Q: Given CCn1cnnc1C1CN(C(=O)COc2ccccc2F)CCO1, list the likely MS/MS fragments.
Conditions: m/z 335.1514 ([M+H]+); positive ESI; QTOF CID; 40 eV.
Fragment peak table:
98.0355: I = 0.25, 99.0684: I = 0.21, 124.0878: I = 0.17, 125.0407: I = 0.21 C7H6FO+, 126.0671: I = 1.00, 127.0662: I = 0.18, 151.0985: I = 0.16, 223.1195: I = 0.20 C10H15N4O2+
CCS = 170.2
